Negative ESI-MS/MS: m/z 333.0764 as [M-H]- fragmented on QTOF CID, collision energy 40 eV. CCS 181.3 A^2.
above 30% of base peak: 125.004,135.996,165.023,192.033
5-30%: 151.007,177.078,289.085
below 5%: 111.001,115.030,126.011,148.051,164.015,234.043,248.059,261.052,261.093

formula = C15H15ClN4O3
precursor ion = C15H14ClN4O3-
fragments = 289.085 C14H14ClN4O-; 192.033 C9H7ClN3-; 177.078 C8H9N4O-
smiles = Cc1nn(-c2cccc(Cl)c2)nc1C(=O)N1CCCC1C(=O)O
name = (2S)-1-[2-(3-chlorophenyl)-5-methyl-2H-1,2,3-triazole-4-carbonyl]pyrrolidine-2-carboxylic acid
